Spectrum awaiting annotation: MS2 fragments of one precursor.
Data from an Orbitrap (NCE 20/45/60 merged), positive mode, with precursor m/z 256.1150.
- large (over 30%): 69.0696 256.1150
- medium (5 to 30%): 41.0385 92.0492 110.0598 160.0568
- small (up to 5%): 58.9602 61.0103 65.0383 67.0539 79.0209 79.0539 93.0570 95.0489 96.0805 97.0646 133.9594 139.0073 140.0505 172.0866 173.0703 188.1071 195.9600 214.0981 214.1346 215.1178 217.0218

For [M+H]+ the neutral molecule weighs 256.1150 - 1.0073 = 255.1077.
At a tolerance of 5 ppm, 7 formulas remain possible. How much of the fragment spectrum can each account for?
C6H15F2N7S -0.2 ppm, 61%
C8H13N7O3 -1.0 ppm, 73%
C16H17NS -1.8 ppm, 63%
C13H15F2NO2 +2.5 ppm, 89%
Under C13H15F2NO2, m/z 188.1071 reads as C12H14NO+; under C8H13N7O3 it has no valid formula.
The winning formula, C13H15F2NO2, shows a +2.5 ppm deviation and RDBE 6.
Explained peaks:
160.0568 C7H8F2NO+, loss of C6H8O
110.0598 C6H8NO+, loss of C7H8F2O
92.0492 C6H6N+, loss of C7H10F2O2
69.0696 C5H9+, loss of C8H7F2NO2
41.0385 C3H5+, loss of C10H11F2NO2
Substructures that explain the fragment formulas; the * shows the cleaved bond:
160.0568 *Nc1ccc(OC(F)F)cc1
110.0598 *NC(=O)C1CCCC1
92.0492 *Nc1ccc(*)cc1
69.0696 *C1CCCC1
The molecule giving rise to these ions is O=C(Nc1ccc(OC(F)F)cc1)C1CCCC1 (C13H15F2NO2).
